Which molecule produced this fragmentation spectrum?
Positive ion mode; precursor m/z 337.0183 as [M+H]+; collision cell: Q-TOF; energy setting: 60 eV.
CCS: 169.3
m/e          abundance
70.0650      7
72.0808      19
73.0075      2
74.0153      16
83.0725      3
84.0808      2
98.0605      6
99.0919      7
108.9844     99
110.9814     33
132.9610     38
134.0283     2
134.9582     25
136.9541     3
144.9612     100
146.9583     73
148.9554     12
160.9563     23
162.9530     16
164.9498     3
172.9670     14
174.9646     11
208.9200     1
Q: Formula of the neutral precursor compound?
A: C12H14Cl2N2O3S
Q: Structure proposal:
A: O=C(CNS(=O)(=O)c1c(Cl)cccc1Cl)N1CCCC1
